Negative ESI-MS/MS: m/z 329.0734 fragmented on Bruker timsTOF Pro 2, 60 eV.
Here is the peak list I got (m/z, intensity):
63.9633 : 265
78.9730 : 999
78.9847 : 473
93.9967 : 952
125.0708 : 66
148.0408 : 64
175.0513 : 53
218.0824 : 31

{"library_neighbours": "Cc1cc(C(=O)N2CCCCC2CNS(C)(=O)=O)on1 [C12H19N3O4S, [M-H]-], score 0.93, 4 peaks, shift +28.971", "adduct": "[M-H]-", "formula": "C14H19ClN2O3S", "groups": "amide; sulfonamide; benzene ring; pyrrolidine; aryl chloride", "smiles": "Cc1ccc(C(=O)NCC2CCN(S(C)(=O)=O)C2)cc1Cl"}
